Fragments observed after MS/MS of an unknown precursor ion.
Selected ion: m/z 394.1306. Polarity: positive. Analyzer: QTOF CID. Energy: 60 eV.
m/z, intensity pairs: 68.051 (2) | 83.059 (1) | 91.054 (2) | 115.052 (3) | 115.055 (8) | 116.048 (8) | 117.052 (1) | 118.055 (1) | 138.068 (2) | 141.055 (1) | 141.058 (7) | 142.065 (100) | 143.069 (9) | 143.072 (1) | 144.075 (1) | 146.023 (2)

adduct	[M+Na]+
formula	C18H21N5O2S
groups	sulfonamide; benzene ring; pyridine
smiles	CCc1nc2n(n1)CCCC2NS(=O)(=O)Cc1cccc2cccnc12
